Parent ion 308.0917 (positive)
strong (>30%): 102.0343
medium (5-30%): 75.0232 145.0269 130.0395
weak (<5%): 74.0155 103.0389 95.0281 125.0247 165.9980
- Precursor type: [M+H]+
- Give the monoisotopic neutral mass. 307.0854
- What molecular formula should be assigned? C13H16F3NO2S
- The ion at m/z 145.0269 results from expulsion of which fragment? C6H13NO2S
- Give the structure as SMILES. O=S(=O)(NCC1CCCC1)c1ccccc1C(F)(F)F
- Which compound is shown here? N-(cyclopentylmethyl)-2-(trifluoromethyl)benzene-1-sulfonamide
- MS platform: Bruker timsTOF Pro 2
- Energy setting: 60 eV
- CCS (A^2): 161.0
